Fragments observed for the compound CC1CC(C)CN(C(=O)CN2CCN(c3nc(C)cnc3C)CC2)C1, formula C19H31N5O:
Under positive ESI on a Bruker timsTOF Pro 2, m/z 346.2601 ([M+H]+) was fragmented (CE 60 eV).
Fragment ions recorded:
80.050:188[C5H6N+] 82.066:145[C5H8N+] 83.061:52[C4H7N2+] 97.076:67[C5H9N2+] 98.084:219[C5H10N2+] 107.061:596[C6H7N2+] 121.076:62[C7H9N2+] 134.071:52[C7H8N3+] 136.087:62[C7H10N3+] 146.072:71[C8H8N3+] 147.080:62 148.087:328[C8H10N3+] 150.103:999[C8H12N3+] 160.087:64[C9H10N3+] 161.094:77 162.102:104[C9H12N3+] 175.099:133[C9H11N4+] 176.119:625[C10H14N3+] 190.122:129[C12H16NO+]
Ion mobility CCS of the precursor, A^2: 193.5
